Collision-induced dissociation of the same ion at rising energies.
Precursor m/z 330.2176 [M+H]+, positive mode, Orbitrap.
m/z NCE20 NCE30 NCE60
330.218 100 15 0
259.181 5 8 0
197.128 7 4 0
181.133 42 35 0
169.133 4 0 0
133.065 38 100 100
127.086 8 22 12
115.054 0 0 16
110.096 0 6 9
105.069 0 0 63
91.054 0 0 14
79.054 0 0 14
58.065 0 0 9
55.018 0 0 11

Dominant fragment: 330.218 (C19H28N3O2+) at low energy, 133.065 (C9H9O+) at high energy.
Fragments: 181.133 C10H17N2O+, 133.065 C9H9O+, 127.086 C6H11N2O+, 115.054 C9H7+, 105.069 C8H9+, 91.054 C7H7+, 79.054 C6H7+, 55.018 C3H3O+
Formula: C19H27N3O2
Smiles: CCc1ccccc1C(=O)NC1CCN(C2CCN(C)C2=O)CC1
